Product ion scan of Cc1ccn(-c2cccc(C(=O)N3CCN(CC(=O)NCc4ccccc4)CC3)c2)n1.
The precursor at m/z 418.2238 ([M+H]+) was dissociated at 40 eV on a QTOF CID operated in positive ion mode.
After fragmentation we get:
99.092 4 C5H11N2+
157.077 23 C10H9N2+
185.072 100 C11H9N2O+
228.114 10 C13H14N3O+
254.129 2 C15H16N3O+
283.156 22 C16H19N4O+
Collision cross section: 211.8
